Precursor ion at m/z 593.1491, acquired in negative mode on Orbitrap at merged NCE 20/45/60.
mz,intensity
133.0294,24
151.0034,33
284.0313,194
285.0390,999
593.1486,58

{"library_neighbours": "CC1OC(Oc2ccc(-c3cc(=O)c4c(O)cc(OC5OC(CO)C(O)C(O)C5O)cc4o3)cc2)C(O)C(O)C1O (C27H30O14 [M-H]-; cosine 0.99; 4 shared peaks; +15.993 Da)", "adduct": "[M-H]-", "formula": "C27H30O15", "rdbe": "13", "class": "Flavonoids / Flavonoid glycosides", "smiles": "CC1OC(OCC2OC(Oc3cc(O)c4c(=O)cc(-c5ccc(O)c(O)c5)oc4c3)C(O)C(O)C2O)C(O)C(O)C1O", "name": "Luteolin 7-rutinoside", "reported_from": "Mentha x piperita, Cynara cardunculus, Trachycarpus wagnerianus and others"}
